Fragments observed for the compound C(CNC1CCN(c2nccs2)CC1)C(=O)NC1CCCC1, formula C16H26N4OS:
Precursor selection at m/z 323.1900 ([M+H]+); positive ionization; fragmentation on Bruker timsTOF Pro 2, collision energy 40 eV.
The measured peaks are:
<masses>113.0178 167.0649 127.0333 139.0336 196.0914 70.0659 128.1082 155.0648 86.0067</masses>
<heights>100 56 42 19 10 8 6 5 2</heights>
